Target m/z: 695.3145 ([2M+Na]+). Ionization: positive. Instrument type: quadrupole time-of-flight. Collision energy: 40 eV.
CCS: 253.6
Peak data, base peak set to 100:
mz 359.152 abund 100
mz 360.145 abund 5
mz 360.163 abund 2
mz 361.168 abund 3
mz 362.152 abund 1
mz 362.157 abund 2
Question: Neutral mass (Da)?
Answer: 336.1620
Question: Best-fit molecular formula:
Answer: C16H24N4O2S
Question: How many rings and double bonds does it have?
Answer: 7
